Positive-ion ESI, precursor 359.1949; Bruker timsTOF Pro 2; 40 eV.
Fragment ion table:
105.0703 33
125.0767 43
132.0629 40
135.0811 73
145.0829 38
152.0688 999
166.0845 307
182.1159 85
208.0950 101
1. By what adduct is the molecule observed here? [M+H]+
2. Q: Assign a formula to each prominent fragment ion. 208.0950 C9H13F3NO+; 166.0845 C7H11F3N+; 152.0688 C6H9F3N+
3. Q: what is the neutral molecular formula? C18H25F3N2O2
4. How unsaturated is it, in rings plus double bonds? 6
5. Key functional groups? methoxy, urea, benzene ring, piperidine, trifluoromethyl
6. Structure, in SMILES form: COc1ccccc1CCNC(=O)N1CCC(C(F)(F)F)C(C)(C)C1
7. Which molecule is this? N-[2-(2-methoxyphenyl)ethyl]-3,3-dimethyl-4-(trifluoromethyl)piperidine-1-carboxamide
